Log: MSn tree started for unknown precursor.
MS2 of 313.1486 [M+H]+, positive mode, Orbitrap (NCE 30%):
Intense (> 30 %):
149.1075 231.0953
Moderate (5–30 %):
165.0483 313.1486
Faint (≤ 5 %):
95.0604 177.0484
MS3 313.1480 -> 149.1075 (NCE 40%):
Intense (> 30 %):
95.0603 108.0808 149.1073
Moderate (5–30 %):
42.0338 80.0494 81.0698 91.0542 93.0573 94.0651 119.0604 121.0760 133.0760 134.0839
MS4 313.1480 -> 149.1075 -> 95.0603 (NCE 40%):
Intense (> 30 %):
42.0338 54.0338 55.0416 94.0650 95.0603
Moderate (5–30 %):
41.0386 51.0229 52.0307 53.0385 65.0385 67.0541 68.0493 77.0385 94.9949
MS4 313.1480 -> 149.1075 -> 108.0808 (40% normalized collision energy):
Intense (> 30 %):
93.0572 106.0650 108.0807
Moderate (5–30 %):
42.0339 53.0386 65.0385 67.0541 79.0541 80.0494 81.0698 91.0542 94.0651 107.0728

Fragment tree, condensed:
C17H21N4S+ -(C8H8N2S)-> C9H13N2+ -(C4H6)-> C5H7N2+
C17H21N4S+ -(C8H8N2S)-> C9H13N2+ -(C2H3N)-> C7H10N+
formula: C17H20N4S
smiles: C1CCCN(c2nc3c(C)cccc3s2)C1c1cnn(C)c1
